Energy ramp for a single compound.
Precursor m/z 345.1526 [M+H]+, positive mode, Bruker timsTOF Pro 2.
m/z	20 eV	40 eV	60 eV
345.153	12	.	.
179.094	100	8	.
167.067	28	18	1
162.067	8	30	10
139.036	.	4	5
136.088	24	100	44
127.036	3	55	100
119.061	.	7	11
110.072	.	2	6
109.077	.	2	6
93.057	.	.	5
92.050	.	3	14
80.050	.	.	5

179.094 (C8H11N4O+) dominates at low energy and 127.036 (C7H5F2+) at high energy.
fragments	179.094 C8H11N4O+; 167.067 C10H9F2+; 162.067 C8H8N3O+; 127.036 C7H5F2+; 119.061 C7H7N2+
formula	C18H18F2N4O
smiles	C1CCC1(NC(=O)Nc1ccc(C2CC2)nn1)c1c(F)cccc1F
name	1-(6-cyclopropylpyridazin-3-yl)-3-[1-(2,6-difluorophenyl)cyclobutyl]urea
